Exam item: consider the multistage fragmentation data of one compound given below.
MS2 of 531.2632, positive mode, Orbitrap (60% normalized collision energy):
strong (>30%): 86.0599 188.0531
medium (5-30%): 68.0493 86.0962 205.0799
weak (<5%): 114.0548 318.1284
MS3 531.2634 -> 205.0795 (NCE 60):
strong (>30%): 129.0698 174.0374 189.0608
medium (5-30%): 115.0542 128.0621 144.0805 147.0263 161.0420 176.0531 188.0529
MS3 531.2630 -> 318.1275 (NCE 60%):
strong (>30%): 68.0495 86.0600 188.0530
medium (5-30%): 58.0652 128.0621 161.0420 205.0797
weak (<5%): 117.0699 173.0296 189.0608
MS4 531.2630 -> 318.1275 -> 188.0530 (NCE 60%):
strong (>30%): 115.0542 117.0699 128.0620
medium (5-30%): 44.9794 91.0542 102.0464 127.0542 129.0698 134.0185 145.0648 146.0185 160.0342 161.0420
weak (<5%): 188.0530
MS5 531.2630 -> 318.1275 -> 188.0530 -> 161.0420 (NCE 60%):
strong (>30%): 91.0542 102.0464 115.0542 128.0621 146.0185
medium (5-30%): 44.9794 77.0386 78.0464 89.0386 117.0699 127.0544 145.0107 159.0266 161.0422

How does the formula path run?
C27H39N4O5S+ -(C16H26N2O5)-> C11H13N2S+
Question: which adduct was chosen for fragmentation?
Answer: [M+H]+
Question: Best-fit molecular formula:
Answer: C27H38N4O5S
Question: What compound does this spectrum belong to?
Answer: (S,R,S)-AHPC-Boc
Question: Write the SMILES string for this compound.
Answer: OC1CC(C(=O)NCc2ccc(-c3scnc3C)cc2)N(C(=O)C(NC(=O)OC(C)(C)C)C(C)(C)C)C1
